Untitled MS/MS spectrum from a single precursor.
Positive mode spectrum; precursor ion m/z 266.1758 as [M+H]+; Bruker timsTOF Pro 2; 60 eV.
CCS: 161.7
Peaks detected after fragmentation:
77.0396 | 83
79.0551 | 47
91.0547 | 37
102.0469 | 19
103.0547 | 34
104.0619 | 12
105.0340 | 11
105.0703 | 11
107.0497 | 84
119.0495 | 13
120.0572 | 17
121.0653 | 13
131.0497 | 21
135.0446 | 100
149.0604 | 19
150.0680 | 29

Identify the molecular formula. C15H23NO3. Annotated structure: COc1cccc(C(C)NCC2(CO)CC2)c1OC.
